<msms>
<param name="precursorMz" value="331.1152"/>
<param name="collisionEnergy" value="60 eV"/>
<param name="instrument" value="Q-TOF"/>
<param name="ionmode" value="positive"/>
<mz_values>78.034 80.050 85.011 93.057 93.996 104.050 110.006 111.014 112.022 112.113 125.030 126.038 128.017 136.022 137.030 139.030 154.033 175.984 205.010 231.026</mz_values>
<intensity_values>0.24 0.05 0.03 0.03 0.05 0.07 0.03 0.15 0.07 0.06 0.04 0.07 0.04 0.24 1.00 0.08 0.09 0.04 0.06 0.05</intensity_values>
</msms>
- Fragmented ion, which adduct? [M+H]+
- Formula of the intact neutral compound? C14H22N2O3S2
- Translate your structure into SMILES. CN(C1CCCCC1)S(=O)(=O)c1ccc(SCCO)nc1
